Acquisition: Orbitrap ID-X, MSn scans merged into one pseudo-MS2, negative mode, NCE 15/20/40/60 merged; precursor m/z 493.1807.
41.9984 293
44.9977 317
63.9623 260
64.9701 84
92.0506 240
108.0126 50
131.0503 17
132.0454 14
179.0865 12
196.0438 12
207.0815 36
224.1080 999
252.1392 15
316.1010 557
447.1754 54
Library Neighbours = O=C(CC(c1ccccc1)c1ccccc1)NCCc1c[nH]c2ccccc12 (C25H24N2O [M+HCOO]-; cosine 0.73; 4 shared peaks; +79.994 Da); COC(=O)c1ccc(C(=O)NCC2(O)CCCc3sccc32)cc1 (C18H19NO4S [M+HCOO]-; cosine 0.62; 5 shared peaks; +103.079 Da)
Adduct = [M+HCOO]-
Candidate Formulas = C16H33ClN2O10 (+0.3 ppm), C26H28N2O3S (+1.0 ppm), C22H27F2N4O2P (-3.3 ppm); 105 CHNOPSFCl formulas within 5 ppm
Formula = C26H28N2O3S
Precursor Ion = C27H29N2O5S-
Fragments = 316.1010 C17H18NO3S-, 224.1080 C15H14NO-, 41.9984 CNO-
Smiles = O=C(CC(c1ccccc1)c1ccccc1)NCCS(=O)(=O)N1CCc2ccccc2C1
